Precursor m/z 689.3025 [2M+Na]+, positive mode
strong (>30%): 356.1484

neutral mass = 333.1576
formula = C18H23NO5
instrument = Bruker timsTOF Pro 2
collision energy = 20 eV
ccs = 274.0
